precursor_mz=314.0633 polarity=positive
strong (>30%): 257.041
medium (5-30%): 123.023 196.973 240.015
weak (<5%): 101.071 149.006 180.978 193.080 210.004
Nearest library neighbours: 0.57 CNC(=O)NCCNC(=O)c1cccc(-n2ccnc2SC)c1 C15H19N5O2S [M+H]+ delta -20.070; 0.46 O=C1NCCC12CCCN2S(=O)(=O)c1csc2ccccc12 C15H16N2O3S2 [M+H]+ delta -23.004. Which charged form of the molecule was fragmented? [M+H]+. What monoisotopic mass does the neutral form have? 313.0555. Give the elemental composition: C12H15N3O3S2. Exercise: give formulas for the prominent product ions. 257.041 C10H13N2O2S2+; 240.015 C10H10NO2S2+; 196.973 C8H5O2S2+; 180.978 C8H5OS2+; 101.071 C4H9N2O+. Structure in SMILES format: CNC(=O)NCCNS(=O)(=O)c1csc2ccccc12. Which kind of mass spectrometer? Bruker timsTOF Pro 2. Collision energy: 20 eV. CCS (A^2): 169.5.
